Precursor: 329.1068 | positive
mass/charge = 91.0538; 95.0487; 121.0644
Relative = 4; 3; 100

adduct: [M+H]+
candidate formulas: C16H16N4O2S (+0.4 ppm), C8H18ClFN8OS (-0.5 ppm), C10H22Cl2N6S (-2.6 ppm); 32 CHNOPSFCl formulas within 5 ppm
formula: C16H16N4O2S
rdbe: 11
smiles: c1(OC)ccc(Cn2cc(CNC(=O)c3cccs3)nn2)cc1
instrument: Orbitrap ID-X
collision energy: 60% (normalized)
